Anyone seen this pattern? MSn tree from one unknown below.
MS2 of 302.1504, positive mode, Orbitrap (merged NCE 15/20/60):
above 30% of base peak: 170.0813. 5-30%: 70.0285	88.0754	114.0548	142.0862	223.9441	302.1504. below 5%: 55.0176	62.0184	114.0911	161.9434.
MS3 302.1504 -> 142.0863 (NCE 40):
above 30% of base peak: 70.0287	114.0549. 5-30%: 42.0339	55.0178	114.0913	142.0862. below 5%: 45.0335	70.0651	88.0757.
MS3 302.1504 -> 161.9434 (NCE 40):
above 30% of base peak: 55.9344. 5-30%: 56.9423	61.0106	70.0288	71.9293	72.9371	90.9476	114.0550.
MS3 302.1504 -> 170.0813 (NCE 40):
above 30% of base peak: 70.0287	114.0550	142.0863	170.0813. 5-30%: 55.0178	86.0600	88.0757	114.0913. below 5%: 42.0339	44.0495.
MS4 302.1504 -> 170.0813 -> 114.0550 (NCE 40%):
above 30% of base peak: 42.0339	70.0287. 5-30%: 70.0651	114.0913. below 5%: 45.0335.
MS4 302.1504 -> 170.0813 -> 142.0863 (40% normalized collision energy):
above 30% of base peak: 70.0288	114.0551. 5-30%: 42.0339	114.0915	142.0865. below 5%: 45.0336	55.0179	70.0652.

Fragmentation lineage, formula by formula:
C16H20N3O3+ -(C9H8N2O)-> C7H12NO2+
ADDUCT: [M+H]+
FORMULA: C16H19N3O3
SMILES: Cc1ccccc1-c1noc(CCC(=O)N2CCOCC2)n1
